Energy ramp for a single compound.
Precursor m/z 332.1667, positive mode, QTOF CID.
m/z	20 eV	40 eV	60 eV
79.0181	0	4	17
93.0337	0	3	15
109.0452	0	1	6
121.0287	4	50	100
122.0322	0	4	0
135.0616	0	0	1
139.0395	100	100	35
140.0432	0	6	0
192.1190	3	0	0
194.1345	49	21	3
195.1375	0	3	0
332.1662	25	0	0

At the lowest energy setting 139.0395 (C7H7O3+) is the base peak; at the highest, 121.0287 (C7H5O2+) is.
So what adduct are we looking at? [M+H]+. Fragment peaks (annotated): 194.1345 C12H17FN+, 139.0395 C7H7O3+, 121.0287 C7H5O2+, 93.0337 C6H5O+, 79.0181 C5H3O+. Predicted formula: C19H22FNO3. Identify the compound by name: 5-({4-[(2-fluorophenyl)methyl]piperidin-1-yl}methyl)-2-methylfuran-3-carboxylic acid. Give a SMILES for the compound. Cc1oc(CN2CCC(Cc3ccccc3F)CC2)cc1C(=O)O.
